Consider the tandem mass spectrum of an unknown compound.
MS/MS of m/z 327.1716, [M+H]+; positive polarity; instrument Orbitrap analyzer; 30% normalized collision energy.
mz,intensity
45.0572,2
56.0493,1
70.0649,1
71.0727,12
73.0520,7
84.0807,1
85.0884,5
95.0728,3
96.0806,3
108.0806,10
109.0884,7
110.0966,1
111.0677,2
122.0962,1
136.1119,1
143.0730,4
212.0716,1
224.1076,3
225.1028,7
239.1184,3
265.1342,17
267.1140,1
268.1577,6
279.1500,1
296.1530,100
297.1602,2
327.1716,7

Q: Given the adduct [M+H]+, what is the neutral mass? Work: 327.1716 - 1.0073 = 326.1643 Da.
At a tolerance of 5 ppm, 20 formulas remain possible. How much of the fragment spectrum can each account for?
C12H28ClN4O2P +1.5 ppm, 94%
C10H24FN6O3P +3.6 ppm, 100%
C19H22N2O3 +3.9 ppm, 100%
Rather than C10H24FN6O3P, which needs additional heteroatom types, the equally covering C19H22N2O3 is selected (+3.9 ppm, RDBE 10).
Working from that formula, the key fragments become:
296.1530 C18H20N2O2+, loss of CH3O
268.1577 C17H20N2O+, loss of C2H3O2
265.1342 C17H17N2O+, loss of C2H6O2
109.0884 C7H11N+, loss of C12H12NO3
108.0806 C7H10N+, loss of C12H13NO3
73.0520 C3H7NO+, loss of C16H16NO2
71.0727 C4H9N+, loss of C15H14NO3
The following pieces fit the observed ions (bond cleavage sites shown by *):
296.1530 *N1C(=O)C2(CC3N=C(CC)C4CC2OCC34)c2ccccc21
Identity: Humantenmine, C19H22N2O3, structure N1=C(CC)C2CC3OCC2C1CC31C(=O)N(OC)c2ccccc21.
Into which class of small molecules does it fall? Organoheterocyclic compounds / Indoles and derivatives
